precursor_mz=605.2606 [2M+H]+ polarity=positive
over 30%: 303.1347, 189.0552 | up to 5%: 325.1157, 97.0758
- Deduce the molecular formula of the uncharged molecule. C16H18N2O4
- Can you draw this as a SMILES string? COc1ccc2oc(C)c(C(=O)N3CCNC(=O)CC3)c2c1
- Any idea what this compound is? 1-(5-methoxy-2-methyl-1-benzofuran-3-carbonyl)-1,4-diazepan-5-one
- Instrument: Bruker timsTOF Pro 2
- Which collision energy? 20/40/60 eV combined
- Collision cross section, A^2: 231.5
